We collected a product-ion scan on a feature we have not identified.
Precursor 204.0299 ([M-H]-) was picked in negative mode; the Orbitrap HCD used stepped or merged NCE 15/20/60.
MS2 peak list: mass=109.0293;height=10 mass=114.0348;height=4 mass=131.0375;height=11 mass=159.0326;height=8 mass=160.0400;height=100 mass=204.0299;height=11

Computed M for [M-H]-: 204.0299 + 1.0073 = 205.0372
Within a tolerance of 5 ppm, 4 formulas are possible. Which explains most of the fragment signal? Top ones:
C8H9F2NOS -0.6 ppm, 8%
C10H7NO4 -1.6 ppm, 100%
C5H8ClN5O2 +2.6 ppm, 0%
C5H7F4NO3 +4.7 ppm, 0%
In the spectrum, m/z 160.0400 is attributed to C9H6NO2- from C10H7NO4, which C8H9F2NOS cannot reproduce.
C10H7NO4 explains the most fragment signal, so it is taken as the formula (-1.6 ppm, 8 rings plus double bonds).
MS2 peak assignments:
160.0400 C9H6NO2-, loss of carbon dioxide (CO2)
159.0326 C9H5NO2-, loss of CHO2
131.0375 C8H5NO-, loss of C2HO3
114.0348 C8H4N-, loss of C2H2O4
109.0293 C6H5O2-, loss of C4HNO2
Chemical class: Cinnamic acids and derivatives / Hydroxycinnamic acids and derivatives
Identified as N#CC(=Cc1ccc(O)c(O)c1)C(=O)O (molecular formula C10H7NO4).
